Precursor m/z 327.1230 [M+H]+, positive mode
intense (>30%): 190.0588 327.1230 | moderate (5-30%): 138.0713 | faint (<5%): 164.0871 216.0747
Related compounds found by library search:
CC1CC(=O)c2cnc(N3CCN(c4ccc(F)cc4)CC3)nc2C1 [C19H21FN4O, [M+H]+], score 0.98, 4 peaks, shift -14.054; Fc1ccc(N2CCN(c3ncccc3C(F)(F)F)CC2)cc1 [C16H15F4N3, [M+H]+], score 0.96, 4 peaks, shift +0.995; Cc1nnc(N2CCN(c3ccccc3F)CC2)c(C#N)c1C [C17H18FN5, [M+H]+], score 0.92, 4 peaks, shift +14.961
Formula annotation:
C15H14F4N4
Peak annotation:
190.0588 C7H7F3N3+; 138.0713 C8H9FN+
Assigned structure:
Fc1ccc(N2CCN(c3nccc(C(F)(F)F)n3)CC2)cc1
Which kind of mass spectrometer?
Orbitrap ID-X
Collision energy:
NCE 20%
